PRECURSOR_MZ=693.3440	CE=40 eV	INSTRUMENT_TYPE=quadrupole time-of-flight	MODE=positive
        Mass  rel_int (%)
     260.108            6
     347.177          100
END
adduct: [2M+H]+
neutral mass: 346.1693
formula: C19H23FN2O3
precursor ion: C38H47F2N4O6+
groups: amide, tertiary amine, benzene ring, morpholine, pyrrolidine, furan, aryl fluoride
smiles: CCC1CN(C(=O)c2cc3cc(F)ccc3o2)CC1N1CCOCC1
